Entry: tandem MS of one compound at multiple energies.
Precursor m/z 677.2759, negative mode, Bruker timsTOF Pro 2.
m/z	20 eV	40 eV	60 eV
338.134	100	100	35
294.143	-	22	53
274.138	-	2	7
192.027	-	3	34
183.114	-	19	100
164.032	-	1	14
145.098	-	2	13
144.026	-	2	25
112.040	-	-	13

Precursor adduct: [2M-H]-
Which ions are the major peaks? 183.114 C9H15N2O2-; 145.098 C6H13N2O2-; 112.040 C5H6NO2-
Top-ranked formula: C13H20F3N3O4
Q: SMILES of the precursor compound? CN(C)CCN(CC(=O)O)C(=O)C1CC(=O)N(CC(F)(F)F)C1
